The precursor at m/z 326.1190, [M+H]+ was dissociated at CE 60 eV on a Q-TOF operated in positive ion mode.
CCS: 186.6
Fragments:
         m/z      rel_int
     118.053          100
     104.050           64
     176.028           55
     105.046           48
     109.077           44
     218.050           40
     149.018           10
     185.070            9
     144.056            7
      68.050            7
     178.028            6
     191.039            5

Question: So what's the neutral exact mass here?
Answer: 325.1110
Question: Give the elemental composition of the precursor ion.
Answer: C15H16N7S+
Question: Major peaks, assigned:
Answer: 218.050 C9H8N5S+; 109.077 C6H9N2+; 105.046 C6H5N2+
Question: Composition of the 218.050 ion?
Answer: C9H8N5S+
Question: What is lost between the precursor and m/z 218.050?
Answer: C6H8N2
Question: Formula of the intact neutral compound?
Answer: C15H15N7S
Question: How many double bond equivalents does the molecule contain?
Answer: 12
Question: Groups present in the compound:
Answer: aniline nitrogen, pyridine, imidazole, pyrazole
Question: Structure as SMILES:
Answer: Cc1nn(C)cc1CNc1nn2cc(-c3cccnc3)nc2s1
